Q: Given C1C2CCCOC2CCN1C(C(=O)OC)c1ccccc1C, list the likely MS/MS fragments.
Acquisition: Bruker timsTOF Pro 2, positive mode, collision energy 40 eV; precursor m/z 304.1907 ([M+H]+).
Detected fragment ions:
strong (>30%): 103.0546 [C8H7+] 135.0811 [C9H11O+]
medium (5-30%): 91.0546 [C7H7+] 105.0702 [C8H9+] 121.0291 121.0653 [C8H9O+] 131.0497 [C9H7O+] 163.0762 [C10H11O2+]
weak (<5%): 77.0389 [C6H5+] 107.0858 [C8H11+] 142.1233 [C8H16NO+] 244.1698 [C16H22NO+]
CCS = 172.3
